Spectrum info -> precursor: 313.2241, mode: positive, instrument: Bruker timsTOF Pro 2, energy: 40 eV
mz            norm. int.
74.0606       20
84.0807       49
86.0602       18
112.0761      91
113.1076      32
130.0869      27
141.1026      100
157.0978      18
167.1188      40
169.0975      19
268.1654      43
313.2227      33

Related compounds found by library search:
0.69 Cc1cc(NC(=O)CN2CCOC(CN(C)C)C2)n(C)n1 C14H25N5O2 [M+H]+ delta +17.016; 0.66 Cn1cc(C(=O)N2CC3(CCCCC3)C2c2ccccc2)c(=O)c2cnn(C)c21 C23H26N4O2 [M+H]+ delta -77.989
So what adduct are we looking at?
[M+H]+
Which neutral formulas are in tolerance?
C12H29FN4O4 (-1.5 ppm), C15H28N4O3 (+2.2 ppm), C13H30F2N4S (+2.9 ppm), C9H29N8O2P (+5.5 ppm), C15H31ClF2N2 (+7.8 ppm); 9 CHNOPSFCl formulas within 10 ppm
Deduce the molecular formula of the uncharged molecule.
C15H28N4O3
Identify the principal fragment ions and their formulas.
268.1654 C13H22N3O3+; 167.1188 C9H15N2O+; 141.1026 C7H13N2O+; 130.0869 C6H12NO2+; 113.1076 C6H13N2+; 112.0761 C6H10NO+; 84.0807 C5H10N+; 74.0606 C3H8NO+
What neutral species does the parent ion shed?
C2H7N (dimethylamine or ethylamine) to 268.1654
Deduced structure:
CN(C)CC1CN(CC(=O)NC2CCCCNC2=O)CCO1
